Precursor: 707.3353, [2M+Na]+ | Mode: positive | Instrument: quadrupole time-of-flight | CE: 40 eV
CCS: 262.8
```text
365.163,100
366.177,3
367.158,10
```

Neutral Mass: 342.1726
Formula: C15H26N4O3S
